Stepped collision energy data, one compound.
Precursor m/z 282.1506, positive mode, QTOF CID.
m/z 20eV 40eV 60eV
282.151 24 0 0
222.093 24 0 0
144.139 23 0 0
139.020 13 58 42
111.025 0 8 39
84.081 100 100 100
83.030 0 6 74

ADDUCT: [M+H]+
FRAGMENTS: 222.093 C12H13FNO2+, 144.139 C8H18NO+, 139.020 C7H4FO2+, 111.025 C6H4FO+, 84.081 C5H10N+, 83.030 C5H4F+
FORMULA: C15H20FNO3
SMILES: CCCOC1CCCN(C(=O)c2cc(F)ccc2O)C1
NAME: 4-fluoro-2-(3-propoxypiperidine-1-carbonyl)phenol
